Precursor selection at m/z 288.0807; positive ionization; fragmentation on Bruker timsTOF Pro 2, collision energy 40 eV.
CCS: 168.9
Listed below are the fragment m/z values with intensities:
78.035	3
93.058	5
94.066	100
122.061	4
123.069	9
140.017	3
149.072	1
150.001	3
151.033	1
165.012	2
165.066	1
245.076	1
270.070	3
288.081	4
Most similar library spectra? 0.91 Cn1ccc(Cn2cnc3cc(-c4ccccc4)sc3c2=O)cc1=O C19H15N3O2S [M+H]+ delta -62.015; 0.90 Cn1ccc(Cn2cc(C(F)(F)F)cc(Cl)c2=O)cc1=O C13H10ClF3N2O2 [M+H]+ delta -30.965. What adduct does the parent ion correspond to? [M+H]+. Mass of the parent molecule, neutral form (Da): 287.0728. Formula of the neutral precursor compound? C14H13N3O2S. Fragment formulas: 123.069 C7H9NO+, 94.066 C6H8N+, 93.058 C6H7N+. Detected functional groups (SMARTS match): pyridine; thiophene; pyrimidine. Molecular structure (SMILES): Cc1csc2c(=O)n(Cc3ccn(C)c(=O)c3)cnc12.
